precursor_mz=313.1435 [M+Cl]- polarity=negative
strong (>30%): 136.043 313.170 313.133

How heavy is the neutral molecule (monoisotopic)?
278.1743
Possible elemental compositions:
C14H22N4O2 (-0.6 ppm), C13H26O6 (+4.2 ppm), C11H23FN4O3 (-4.7 ppm); 5 CHNOPSFCl formulas within 5 ppm
Molecular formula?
C14H22N4O2
What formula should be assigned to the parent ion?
C14H22ClN4O2-
Instrument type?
Orbitrap ID-X
CE:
20% (normalized)
